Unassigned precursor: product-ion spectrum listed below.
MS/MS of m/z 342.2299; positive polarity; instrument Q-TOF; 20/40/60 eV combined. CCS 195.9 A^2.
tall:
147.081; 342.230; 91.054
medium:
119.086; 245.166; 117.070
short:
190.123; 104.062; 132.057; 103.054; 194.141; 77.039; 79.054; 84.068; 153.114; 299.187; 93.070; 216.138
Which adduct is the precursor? [M+H]+. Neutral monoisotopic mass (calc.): 341.2216. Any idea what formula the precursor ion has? C19H28N5O+. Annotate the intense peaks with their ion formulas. 147.081 C10H11O+; 119.086 C9H11+; 91.054 C7H7+. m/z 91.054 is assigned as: C7H7+. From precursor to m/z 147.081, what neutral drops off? C9H17N5. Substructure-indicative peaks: 91.054 = benzyl/tropylium. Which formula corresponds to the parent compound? C19H27N5O. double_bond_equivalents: 9. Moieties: amide; tertiary amine; benzene ring; piperazine. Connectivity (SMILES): CCc1nc(CN2CCN(C(=O)c3ccc(C(C)C)cc3)CC2)n[nH]1.
